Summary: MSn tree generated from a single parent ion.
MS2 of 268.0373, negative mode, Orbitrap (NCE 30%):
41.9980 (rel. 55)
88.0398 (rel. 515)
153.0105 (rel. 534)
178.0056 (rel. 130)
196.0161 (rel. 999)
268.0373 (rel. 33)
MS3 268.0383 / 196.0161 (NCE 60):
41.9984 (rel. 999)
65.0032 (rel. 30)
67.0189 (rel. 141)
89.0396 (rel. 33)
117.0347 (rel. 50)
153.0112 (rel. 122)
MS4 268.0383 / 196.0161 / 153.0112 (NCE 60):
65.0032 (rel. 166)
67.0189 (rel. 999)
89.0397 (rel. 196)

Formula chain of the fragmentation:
C12H11ClNO4-, minus C3H4O2 gives C9H7ClNO2-, minus CHNO gives C8H6ClO-
1. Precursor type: [M-H]-
2. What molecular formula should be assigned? C12H12ClNO4
3. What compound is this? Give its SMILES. O=C(O)CCNC(=O)C1Cc2cc(Cl)ccc2O1
